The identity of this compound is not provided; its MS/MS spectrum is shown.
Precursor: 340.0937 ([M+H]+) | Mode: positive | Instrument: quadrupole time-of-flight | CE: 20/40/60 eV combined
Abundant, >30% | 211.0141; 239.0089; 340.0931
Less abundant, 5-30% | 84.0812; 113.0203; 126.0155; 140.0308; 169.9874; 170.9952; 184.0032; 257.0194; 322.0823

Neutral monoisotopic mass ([M+H]+): 340.0937 - 1.0073 = 339.0864 Da
A 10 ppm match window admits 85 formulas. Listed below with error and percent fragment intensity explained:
C17H13N3O5 +2.7 ppm, 87%
C15H15F2N3O2S +3.3 ppm, 100%
C14H17ClF3NO3 +4.5 ppm, 80%
Highest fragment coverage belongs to C15H15F2N3O2S, which deviates by +3.3 ppm and has RDBE 9.
Diagnostic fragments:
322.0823 C15H14F2N3OS+, loss of water (H2O)
239.0089 C10H5F2N2OS+, loss of C5H11NO
211.0141 C9H5F2N2S+, loss of C6H11NO2
126.0155 C6H2F2N+, loss of C9H14N2O2S
113.0203 C6H3F2+, loss of C9H13N3O2S
84.0812 C5H10N+, loss of C10H6F2N2O2S; tetrahydropyridinium (piperidine type)
Bond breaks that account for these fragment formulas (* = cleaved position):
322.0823 *C1CCCN(C(=O)c2csc(Nc3cc(F)cc(F)c3)n2)C1
239.0089 *C(=O)c1csc(Nc2cc(F)cc(F)c2)n1
211.0141 *c1csc(Nc2cc(F)cc(F)c2)n1
126.0155 *Nc1cc(F)cc(F)c1
Assigned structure O=C(c1csc(Nc2cc(F)cc(F)c2)n1)N1CCCC(O)C1; molecular formula C15H15F2N3O2S.
